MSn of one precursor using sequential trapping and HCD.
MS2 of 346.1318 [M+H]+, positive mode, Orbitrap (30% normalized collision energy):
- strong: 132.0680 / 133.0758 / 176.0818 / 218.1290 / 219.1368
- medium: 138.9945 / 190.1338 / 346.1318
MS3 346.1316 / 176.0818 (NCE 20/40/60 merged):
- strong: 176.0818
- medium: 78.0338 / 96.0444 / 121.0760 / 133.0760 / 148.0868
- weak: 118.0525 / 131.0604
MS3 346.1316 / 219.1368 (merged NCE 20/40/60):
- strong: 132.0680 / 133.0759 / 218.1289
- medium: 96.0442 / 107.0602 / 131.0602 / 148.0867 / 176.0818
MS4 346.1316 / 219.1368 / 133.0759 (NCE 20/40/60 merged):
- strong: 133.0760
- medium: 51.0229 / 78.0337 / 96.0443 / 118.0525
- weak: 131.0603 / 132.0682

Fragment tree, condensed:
C18H21ClN3O2+, minus C9H11ClO gives C9H10N3O+
Formula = C18H20ClN3O2
Smiles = CC(C)(Oc1ccc(Cl)cc1)C(=O)NC1CN(c2ccccn2)C1
